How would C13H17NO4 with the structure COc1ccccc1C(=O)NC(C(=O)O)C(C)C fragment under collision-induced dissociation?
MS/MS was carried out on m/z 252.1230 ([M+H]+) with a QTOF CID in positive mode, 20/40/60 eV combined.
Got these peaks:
77.039, 0.272 C6H5+ | 92.026, 0.152 C6H4O+ | 135.045, 1.000 C8H7O2+.
CCS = 154.4
